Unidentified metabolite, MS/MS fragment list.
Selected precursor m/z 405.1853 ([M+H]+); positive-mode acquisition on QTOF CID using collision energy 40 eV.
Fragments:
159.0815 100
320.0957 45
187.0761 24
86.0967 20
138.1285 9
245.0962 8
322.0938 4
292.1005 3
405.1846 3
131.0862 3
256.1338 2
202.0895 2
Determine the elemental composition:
C21H28N2O4S
Structure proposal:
Cc1ccc2c(CC(=O)NC3CS(=O)(=O)CC3N3CCCCC3)coc2c1C
Compound:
2-(6,7-dimethyl-1-benzofuran-3-yl)-N-[1,1-dioxo-4-(piperidin-1-yl)-1lambda6-thiolan-3-yl]acetamide
